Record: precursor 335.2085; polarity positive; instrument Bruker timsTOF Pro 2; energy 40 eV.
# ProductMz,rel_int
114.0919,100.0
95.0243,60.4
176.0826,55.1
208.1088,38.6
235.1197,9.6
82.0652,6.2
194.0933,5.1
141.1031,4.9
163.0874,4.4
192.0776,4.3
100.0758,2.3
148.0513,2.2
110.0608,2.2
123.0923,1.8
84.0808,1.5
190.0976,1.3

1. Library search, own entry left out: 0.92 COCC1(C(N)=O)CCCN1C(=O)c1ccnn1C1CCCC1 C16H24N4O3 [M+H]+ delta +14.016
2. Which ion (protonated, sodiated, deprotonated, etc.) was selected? [M+H]+
3. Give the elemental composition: C17H26N4O3
4. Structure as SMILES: CNC(=O)C1(COC)CCCN1C(=O)c1ccnn1C1CCCC1
